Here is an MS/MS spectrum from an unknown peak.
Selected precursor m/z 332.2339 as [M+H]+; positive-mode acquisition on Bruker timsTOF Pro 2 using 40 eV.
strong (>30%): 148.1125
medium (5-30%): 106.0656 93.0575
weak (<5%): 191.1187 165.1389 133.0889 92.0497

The [M+H]+ assignment implies a neutral mass of 332.2339 - 1.0073 = 331.2266 Da.
A 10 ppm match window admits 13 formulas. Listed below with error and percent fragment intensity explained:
C12H29N9S -0.1 ppm, 96%
C19H29N3O2 +2.0 ppm, 100%
C14H27F2N7 -9.0 ppm, 96%
C17H28F3N3 +9.3 ppm, 96%
Best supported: C19H29N3O2, mass error +2.0 ppm, RDBE 7.
Proposed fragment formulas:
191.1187 C11H15N2O+, loss of C8H15NO
165.1389 C10H17N2+, loss of C9H13NO2
148.1125 C10H14N+, loss of C9H16N2O2
106.0656 C7H8N+, loss of C12H22N2O2
93.0575 C6H7N+, loss of C13H23N2O2
Proposed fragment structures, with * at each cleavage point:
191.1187 *C(=O)NC(CC(C)C)c1ccccn1
165.1389 *NC(CC(C)C)c1ccccn1
148.1125 *C(CC(C)C)c1ccccn1
106.0656 *CC(*)c1ccccn1
The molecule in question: 3-(2-cyclopropyloxan-4-yl)-1-[3-methyl-1-(pyridin-2-yl)butyl]urea (C19H29N3O2), SMILES CC(C)CC(NC(=O)NC1CCOC(C2CC2)C1)c1ccccn1.
